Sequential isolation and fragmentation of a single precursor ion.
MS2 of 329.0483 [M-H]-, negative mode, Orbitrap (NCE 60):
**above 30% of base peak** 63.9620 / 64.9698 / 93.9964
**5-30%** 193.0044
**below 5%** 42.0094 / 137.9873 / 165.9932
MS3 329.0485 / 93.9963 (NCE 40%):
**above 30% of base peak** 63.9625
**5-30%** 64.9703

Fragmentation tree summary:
C12H14ClN4O3S-, minus C11H10ClN3O gives CH4NO2S-
{"formula": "C12H15ClN4O3S", "smiles": "N(C)S(=O)(=O)CCn1cc(-c2ccc(OC)cc2Cl)nn1"}
